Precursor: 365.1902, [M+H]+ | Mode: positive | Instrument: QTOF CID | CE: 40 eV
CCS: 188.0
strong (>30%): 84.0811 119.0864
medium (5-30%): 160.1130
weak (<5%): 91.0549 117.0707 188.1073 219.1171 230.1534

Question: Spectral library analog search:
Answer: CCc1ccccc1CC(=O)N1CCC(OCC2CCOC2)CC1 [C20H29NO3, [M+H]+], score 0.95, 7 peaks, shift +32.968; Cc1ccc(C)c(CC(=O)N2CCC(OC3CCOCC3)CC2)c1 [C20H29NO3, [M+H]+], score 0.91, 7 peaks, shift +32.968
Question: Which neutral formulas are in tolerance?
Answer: C17H22F2N6O (+1.7 ppm), C19H28N2O3S (+2.4 ppm), C16H30ClFN4S (-9.5 ppm); 57 CHNOPSFCl formulas within 10 ppm
Question: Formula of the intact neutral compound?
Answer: C19H28N2O3S
Question: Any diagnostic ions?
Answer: 91.0549 = benzyl/tropylium; 84.0811 = tetrahydropyridinium (piperidine type)
Question: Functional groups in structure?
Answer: amide; sulfone; tertiary amine; benzene ring; piperidine
Question: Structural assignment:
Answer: C1CN(C2CCN(C(=O)Cc3cc(C)ccc3C)CC2)CCS1(=O)=O
